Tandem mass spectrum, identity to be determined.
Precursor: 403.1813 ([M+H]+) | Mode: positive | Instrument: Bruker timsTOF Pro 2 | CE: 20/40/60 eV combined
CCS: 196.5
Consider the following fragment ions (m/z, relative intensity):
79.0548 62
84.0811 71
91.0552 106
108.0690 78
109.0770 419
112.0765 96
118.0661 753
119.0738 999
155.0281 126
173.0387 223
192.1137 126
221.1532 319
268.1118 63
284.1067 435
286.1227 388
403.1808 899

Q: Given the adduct [M+H]+, what is the neutral mass? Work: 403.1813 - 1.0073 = 402.1740 Da.
formula_candidates=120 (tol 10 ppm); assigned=C20H26N4O3S; error=+3.6 ppm; rdbe=10
So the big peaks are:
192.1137 C10H14N3O+, loss of C10H13NO2S
155.0281 C6H7N2OS+, loss of C14H20N2O2
119.0738 C8H9N+, loss of C12H18N3O3S
118.0661 C8H8N+, loss of C12H19N3O3S
112.0765 C6H10NO+, loss of C14H17N3O2S
109.0770 C6H9N2+, loss of C14H18N2O3S
108.0690 C6H8N2+, loss of C14H19N2O3S
91.0552 C7H7+, loss of C13H20N4O3S; benzyl/tropylium
84.0811 C5H10N+, loss of C15H17N3O3S
Product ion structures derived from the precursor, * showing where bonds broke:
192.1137 *c1c(C)nn(CC(=O)N(*)C2CC2)c1C
119.0738 *N1CCc2ccccc21
118.0661 *N1CCc2ccccc21
112.0765 *C(=O)N(CC)C1CC1
All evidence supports C20H26N4O3S with the connectivity CCN(C(=O)Cn1nc(C)c(S(=O)(=O)N2CCc3ccccc32)c1C)C1CC1.
